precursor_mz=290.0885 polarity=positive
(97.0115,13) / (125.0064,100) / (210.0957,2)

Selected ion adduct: [M+H]+
Which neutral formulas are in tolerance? C9H20FNO4S2 (-1.9 ppm), C12H19NO3S2 (+2.0 ppm), C11H16ClN3O4 (-5.9 ppm), C11H14F2N3O2P (+7.1 ppm), C10H8FN9O (-8.2 ppm); 36 CHNOPSFCl formulas within 10 ppm
Candidate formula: C12H19NO3S2
Annotated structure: CCN(C(=O)c1cscc1C)C(C)CS(C)(=O)=O
Which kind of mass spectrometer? Bruker timsTOF Pro 2
Which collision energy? 40 eV
Collision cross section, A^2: 156.5
